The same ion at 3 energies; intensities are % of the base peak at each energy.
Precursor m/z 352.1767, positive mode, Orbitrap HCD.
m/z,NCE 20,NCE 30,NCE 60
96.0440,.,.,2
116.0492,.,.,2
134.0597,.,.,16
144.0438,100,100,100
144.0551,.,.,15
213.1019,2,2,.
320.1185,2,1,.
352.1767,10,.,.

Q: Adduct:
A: [M+H]+
Q: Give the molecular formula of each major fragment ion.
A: 144.0551 C8H6N3+; 144.0438 C9H6NO+; 134.0597 C8H8NO+
Q: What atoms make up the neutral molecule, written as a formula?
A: C19H21N5O2
Q: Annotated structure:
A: CN(C)c1cncc(OC2CCN(C(=O)c3ccc4[nH]ccc4c3)C2)n1
